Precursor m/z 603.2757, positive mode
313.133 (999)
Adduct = [2M+Na]+
Formula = C16H19FN2O2
Instrument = Bruker timsTOF Pro 2
Collision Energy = 20/40/60 eV combined
Ccs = 243.8
